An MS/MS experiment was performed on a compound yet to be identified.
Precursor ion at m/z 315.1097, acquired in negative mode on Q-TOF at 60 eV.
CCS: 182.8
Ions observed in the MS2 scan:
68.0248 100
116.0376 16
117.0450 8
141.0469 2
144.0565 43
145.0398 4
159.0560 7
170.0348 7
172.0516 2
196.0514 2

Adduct [M-H]- -> M = 315.1097 + 1.0073 = 316.1170 Da
Accurate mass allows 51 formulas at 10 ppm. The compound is C15H16N4O4 (-0.6 ppm, 10 rings plus double bonds).
Sub-formulas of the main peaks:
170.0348 C9H4N3O-, loss of C6H11NO3
144.0565 C8H6N3-, loss of C7H9NO4
68.0248 C2H2N3-, loss of C13H13NO4
Substructure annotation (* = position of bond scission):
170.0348 *C(=O)c1cccc(-n2cncn2)c1
144.0565 *c1cccc(-n2cncn2)c1
68.0248 *n1cncn1
Taken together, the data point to 2-{4-[3-(1H-1,2,4-triazol-1-yl)benzoyl]morpholin-2-yl}acetic acid (C15H16N4O4; O=C(O)CC1CN(C(=O)c2cccc(-n3cncn3)c2)CCO1).
